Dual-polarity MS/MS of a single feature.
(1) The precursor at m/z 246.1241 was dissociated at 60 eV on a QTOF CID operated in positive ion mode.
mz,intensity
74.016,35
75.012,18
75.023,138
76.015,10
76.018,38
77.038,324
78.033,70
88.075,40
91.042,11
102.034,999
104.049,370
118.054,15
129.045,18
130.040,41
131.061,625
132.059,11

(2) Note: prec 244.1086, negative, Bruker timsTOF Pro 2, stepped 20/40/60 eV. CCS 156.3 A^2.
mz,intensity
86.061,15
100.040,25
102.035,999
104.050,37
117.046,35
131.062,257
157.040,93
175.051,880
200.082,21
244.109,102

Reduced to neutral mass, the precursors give 245.1168 from 246.1241 as [M+H]+; 245.1159 from 244.1086 as [M-H]-.
{"formula": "C13H15N3O2", "fragments": "from the [M+H]+ precursor, 131.061 C8H7N2+, 104.049 C7H6N+, 102.034 C7H4N+, 77.038 C6H5+, 75.023 C6H3+", "smiles": "N#Cc1ccc(NCC(=O)N2CCOCC2)cc1"}
